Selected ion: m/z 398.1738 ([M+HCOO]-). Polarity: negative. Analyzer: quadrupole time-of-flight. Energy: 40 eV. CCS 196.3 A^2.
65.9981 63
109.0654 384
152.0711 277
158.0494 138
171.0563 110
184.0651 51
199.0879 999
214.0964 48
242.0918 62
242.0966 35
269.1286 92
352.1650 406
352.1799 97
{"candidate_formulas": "C15H29FNO5P (-3.2 ppm), C16H29ClFNO4 (-3.7 ppm), C20H23N3O3 (+4.7 ppm), C15H23F4N3O2 (+8.4 ppm); 45 CHNOPSFCl formulas within 10 ppm", "formula": "C20H23N3O3", "precursor_ion": "C21H24N3O5-", "fragments": "352.1650 C20H22N3O3-, 269.1286 C16H17N2O2-, 199.0879 C12H11N2O-, 171.0563 C10H7N2O-, 158.0494 C9H6N2O-, 152.0711 C8H10NO2-, 109.0654 C7H9O-, 65.9981 C3NO-", "neutral_losses": "CH2O2 (formic acid from the adduct) to 352.1650", "rdbe": "11", "smiles": "c1ccc(C2C(NC(=O)c3occc3C(C)C)CC(=O)N2C2CC2)cn1"}
